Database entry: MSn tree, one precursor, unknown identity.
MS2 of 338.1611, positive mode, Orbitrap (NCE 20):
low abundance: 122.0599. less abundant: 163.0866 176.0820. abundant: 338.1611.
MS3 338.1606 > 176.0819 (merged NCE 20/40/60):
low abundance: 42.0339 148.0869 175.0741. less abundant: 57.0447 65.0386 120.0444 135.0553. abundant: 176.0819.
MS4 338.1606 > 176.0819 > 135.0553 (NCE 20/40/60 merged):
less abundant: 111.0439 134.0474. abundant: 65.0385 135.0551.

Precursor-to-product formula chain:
C18H20N5O2+ -(C9H10N2O)-> C9H10N3O+ -(C2H3N)-> C7H7N2O+
{"adduct": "[M+H]+", "formula": "C18H19N5O2", "smiles": "CC(C)c1nc(C)ncc1C(=O)Oc1ccc(-c2ncn(C)n2)cc1"}
